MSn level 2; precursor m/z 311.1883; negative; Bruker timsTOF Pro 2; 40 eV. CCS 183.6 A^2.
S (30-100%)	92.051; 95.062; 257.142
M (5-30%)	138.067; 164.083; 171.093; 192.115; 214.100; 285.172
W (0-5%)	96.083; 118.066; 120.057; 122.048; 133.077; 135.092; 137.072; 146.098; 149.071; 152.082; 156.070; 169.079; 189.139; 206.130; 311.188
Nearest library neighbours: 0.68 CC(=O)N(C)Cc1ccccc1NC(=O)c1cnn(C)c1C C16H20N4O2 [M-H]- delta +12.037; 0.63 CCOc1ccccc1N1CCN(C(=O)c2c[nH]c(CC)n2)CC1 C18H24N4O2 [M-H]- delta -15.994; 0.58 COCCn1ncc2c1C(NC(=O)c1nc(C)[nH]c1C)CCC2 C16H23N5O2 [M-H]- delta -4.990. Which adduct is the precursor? [M-H]-. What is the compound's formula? C18H24N4O. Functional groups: amide; aniline nitrogen; benzene ring; piperazine; imidazole. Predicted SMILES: CCC1CN(c2ccccc2)CCN1C(=O)c1nc(C)[nH]c1C. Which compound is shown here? 1-(2,5-dimethyl-1H-imidazole-4-carbonyl)-2-ethyl-4-phenylpiperazine.
